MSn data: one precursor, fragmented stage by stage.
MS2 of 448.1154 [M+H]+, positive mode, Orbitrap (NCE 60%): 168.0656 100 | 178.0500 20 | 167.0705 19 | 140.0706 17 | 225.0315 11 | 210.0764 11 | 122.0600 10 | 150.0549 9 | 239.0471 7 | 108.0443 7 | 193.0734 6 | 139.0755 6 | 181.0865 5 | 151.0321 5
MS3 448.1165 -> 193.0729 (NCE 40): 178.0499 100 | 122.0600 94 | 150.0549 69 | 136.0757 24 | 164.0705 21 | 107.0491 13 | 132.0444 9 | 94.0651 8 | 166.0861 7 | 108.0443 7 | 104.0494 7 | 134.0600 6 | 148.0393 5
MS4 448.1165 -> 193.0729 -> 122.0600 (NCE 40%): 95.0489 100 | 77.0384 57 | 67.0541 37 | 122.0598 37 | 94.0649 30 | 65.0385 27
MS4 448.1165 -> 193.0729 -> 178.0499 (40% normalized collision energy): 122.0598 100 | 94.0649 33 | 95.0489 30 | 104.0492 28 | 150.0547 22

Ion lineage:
C22H23ClNO7+ -(C12H12ClO4)-> C10H11NO3+ -(C3H3O2)-> C7H8NO+
C22H23ClNO7+ -(C12H12ClO4)-> C10H11NO3+ -(CH3)-> C9H8NO3+
{"formula": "C22H22ClNO7", "smiles": "COc1cc(NC(=O)COc2cc3oc(=O)c(C)c(C)c3cc2Cl)cc(OC)c1OC"}
